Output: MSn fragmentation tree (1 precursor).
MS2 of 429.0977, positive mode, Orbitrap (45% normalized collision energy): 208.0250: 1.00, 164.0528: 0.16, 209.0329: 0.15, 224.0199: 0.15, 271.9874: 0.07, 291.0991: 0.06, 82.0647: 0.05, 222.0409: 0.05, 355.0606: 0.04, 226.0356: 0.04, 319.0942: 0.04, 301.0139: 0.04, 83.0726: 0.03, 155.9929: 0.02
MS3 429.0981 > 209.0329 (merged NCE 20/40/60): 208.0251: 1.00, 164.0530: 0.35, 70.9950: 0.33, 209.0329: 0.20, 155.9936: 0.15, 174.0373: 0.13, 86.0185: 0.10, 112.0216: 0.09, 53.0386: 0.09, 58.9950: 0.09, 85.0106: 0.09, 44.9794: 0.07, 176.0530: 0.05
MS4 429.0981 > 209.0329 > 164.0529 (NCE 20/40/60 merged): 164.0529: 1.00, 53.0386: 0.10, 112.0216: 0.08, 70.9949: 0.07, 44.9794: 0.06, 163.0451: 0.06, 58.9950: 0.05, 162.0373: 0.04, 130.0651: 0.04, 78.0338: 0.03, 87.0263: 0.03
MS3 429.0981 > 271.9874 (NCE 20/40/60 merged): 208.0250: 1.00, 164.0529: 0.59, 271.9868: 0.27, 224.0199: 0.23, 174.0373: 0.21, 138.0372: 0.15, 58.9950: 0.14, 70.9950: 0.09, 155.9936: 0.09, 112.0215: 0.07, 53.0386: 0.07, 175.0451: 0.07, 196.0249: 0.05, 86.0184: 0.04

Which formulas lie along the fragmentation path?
C18H25N2O4S3+ -(C8H14NO4S)-> C10H11NS2+ -(CHS)-> C9H10NS+
C18H25N2O4S3+ -(C8H15NO2)-> C10H10NO2S3+
ADDUCT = [M+H]+
FORMULA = C18H24N2O4S3
SMILES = C(=O)(OCC)C1CCCN(S(=O)(=O)c2cc(-c3nc(C)c(C)s3)sc2C)C1
NAME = ETHYL 1-{[5-(4,5-DIMETHYL-1,3-THIAZOL-2-YL)-2-METHYLTHIOPHEN-3-YL]SULFONYL}PIPERIDINE-3-CARBOXYLATE
